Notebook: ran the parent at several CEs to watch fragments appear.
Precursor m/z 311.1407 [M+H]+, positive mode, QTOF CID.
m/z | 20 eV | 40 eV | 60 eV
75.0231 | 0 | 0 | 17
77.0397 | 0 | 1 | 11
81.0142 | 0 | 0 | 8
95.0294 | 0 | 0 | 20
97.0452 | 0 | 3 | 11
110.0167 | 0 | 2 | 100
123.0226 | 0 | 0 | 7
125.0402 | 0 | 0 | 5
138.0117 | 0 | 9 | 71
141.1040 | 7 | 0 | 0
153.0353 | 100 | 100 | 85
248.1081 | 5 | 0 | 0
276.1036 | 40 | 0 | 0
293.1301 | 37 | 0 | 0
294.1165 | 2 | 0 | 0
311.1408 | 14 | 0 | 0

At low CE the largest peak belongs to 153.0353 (C8H6FO2+); by high CE, 110.0167 (C6H3FO+) is largest.
formula	C15H19FN2O4
smiles	COc1cccc(F)c1C(=O)N1CCCC(O)(CC(N)=O)C1
